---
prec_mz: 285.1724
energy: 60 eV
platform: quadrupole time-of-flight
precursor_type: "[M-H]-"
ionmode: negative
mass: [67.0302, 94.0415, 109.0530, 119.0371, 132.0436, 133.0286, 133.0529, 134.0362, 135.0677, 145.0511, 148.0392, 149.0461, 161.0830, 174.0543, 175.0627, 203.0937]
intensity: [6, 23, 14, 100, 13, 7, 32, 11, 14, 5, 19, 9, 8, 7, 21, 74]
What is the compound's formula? C16H22N4O. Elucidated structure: C1=CC(CC(=O)Nc2cncnc2N2CCCC2)CCC1.
